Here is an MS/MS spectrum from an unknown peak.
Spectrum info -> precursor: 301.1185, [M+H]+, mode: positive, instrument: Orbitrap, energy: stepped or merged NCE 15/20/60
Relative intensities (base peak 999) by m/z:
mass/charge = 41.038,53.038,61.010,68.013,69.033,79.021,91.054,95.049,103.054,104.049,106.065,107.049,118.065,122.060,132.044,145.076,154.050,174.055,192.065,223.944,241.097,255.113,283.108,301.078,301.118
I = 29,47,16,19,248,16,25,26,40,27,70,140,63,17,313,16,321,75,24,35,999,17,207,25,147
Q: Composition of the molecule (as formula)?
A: C16H16N2O4
Q: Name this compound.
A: 3-[4-(5-cyclopropyl-1,2-oxazole-3-amido)phenyl]propanoic acid
Q: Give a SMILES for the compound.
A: O=C(O)CCc1ccc(NC(=O)c2cc(C3CC3)on2)cc1
